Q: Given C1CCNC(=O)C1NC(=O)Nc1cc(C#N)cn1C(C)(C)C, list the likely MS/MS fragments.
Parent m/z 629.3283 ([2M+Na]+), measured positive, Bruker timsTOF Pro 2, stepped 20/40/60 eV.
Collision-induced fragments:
peak_mz: [137.0682,163.0488,326.1594]
I: [2,23,100]
CCS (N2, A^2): 217.7
